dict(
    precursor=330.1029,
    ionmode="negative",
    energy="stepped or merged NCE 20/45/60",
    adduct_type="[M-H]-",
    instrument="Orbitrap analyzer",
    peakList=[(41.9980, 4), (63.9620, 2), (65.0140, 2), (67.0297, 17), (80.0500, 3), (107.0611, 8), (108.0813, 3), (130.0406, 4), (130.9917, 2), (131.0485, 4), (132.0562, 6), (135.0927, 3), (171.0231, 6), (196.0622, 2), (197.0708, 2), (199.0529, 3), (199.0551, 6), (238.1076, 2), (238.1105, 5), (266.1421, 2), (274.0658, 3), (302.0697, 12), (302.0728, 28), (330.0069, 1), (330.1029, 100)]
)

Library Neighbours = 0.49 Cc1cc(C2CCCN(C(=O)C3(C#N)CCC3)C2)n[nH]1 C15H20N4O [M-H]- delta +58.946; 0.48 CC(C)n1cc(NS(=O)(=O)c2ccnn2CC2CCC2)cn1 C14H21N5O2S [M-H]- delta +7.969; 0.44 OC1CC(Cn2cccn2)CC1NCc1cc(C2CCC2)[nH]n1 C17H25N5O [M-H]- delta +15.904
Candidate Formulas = C15H17N5O2S (-0.4 ppm), C12H21ClF3N3S (+1.5 ppm), C10H20F3N5S2 (-3.2 ppm), C10H21NO11 (-3.9 ppm), C16H18N3O3P (+4.8 ppm); 29 CHNOPSFCl formulas within 5 ppm
Formula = C15H17N5O2S
Fragments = 302.0697 C13H12N5O2S-; 171.0231 C6H7N2O2S-; 132.0562 C7H6N3-; 107.0611 C6H7N2-; 67.0297 C3H3N2-
Rdbe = 10
Smiles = c1ccc(NS(=O)(=O)c2ccnn2CC2CCC2)c2[nH]ncc12
